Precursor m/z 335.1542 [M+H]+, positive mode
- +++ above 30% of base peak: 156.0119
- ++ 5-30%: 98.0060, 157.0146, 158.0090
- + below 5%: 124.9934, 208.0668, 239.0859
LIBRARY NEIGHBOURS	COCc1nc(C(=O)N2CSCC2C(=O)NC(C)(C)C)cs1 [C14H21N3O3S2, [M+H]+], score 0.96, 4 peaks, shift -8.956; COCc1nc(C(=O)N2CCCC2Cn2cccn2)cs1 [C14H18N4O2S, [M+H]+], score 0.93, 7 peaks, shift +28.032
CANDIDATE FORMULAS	C16H22N4O2S (+1.7 ppm), C11H17F3N8O (-2.4 ppm), C13H24Cl2N6 (+8.9 ppm); 55 CHNOPSFCl formulas within 10 ppm
FORMULA	C16H22N4O2S
GROUPS	amide; methoxy; pyrrolidine; pyrazole; thiazole
SMILES	COCc1nc(C(=O)N2CCCC2Cn2nc(C)cc2C)cs1
INSTRUMENT	Bruker timsTOF Pro 2
COLLISION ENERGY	60 eV
CCS	181.7
